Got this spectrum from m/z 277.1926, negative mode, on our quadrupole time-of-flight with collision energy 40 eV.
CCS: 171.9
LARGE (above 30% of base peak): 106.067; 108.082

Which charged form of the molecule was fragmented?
[M-H]-
Formula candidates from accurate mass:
C16H26N2O2 (+1.6 ppm), C13H27FN2O3 (-2.5 ppm), C11H27ClN6 (+4.7 ppm), C9H23FN8O (+7.2 ppm); 7 CHNOPSFCl formulas within 10 ppm
Suggest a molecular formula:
C16H26N2O2
Determine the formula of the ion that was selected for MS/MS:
C16H25N2O2-
Fragment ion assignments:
108.082 C7H10N-; 106.067 C7H8N-
What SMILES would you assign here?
CC1OC(C)C(C(=O)NCC2(C#N)CCCCC2)C1C
Proposed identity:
N-[(1-cyanocyclohexyl)methyl]-2,4,5-trimethyloxolane-3-carboxamide
